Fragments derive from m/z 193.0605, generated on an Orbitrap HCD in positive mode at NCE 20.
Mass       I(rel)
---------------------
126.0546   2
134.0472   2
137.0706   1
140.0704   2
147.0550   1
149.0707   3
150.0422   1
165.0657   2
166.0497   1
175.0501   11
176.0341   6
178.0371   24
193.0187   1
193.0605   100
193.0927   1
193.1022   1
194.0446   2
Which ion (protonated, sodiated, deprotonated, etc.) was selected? [M+H]+. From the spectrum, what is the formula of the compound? C9H8N2O3. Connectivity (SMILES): COc1cccc2c(C(=O)O)cnn12. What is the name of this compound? 7-Methoxypyrazolo[1,5-a]pyridine-3-carboxylic acid.
